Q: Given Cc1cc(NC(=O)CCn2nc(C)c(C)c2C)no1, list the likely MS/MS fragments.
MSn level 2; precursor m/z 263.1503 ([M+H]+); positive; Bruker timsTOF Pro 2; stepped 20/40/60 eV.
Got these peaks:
99.056|32 [C4H7N2O+] / 108.045|6 / 111.056|14 [C5H7N2O+] / 111.092|100 [C6H11N2+] / 123.092|11 [C7H11N2+] / 135.056|10 [C7H7N2O+] / 153.067|71 [C7H9N2O2+] / 165.103|60 [C9H13N2O+] / 263.151|8 [C13H19N4O2+]
Collision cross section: 162.7
